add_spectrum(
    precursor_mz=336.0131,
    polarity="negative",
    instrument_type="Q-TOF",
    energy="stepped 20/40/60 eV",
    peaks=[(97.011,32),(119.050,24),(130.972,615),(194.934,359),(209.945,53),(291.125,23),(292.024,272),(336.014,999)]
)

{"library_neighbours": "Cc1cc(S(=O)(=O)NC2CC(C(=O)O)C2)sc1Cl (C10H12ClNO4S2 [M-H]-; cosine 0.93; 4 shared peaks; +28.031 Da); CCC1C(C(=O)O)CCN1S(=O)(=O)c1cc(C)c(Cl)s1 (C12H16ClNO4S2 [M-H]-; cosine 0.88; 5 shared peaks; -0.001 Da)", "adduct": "[M-H]-", "formula": "C12H16ClNO4S2", "fragments": "292.024 C11H15ClNO2S2-, 209.945 C5H5ClNO2S2-, 194.934 C5H4ClO2S2-, 130.972 C5H4ClS-, 97.011 C5H5S-", "smiles": "Cc1cc(S(=O)(=O)N2CCC(C(=O)O)C(C)C2)sc1Cl"}
